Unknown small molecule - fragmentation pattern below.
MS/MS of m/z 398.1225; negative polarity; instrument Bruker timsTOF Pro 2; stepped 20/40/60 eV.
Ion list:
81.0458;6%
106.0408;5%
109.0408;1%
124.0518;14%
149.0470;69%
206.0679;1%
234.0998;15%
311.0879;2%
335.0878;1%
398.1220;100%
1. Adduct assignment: [M-H]-
2. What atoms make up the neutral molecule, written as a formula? C17H17N7O5
3. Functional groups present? nitro, urea, benzene ring, morpholine, pyrazole
4. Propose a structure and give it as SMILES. Cn1cc(-c2nc(C3COCCN3C(=O)Nc3cccc([N+](=O)[O-])c3)no2)cn1
